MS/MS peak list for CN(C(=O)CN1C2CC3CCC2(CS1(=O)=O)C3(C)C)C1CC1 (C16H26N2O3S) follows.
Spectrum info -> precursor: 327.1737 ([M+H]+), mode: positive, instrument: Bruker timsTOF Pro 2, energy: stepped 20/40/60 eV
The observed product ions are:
77.0390:16[C6H5+] 79.0547:15[C6H7+] 91.0551:26[C7H7+] 93.0706:34[C7H9+] 107.0865:46[C8H11+] 135.1178:40[C10H15+] 228.1059:71[C11H18NO2S+] 327.1743:100[C16H27N2O3S+]
CCS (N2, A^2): 173.3
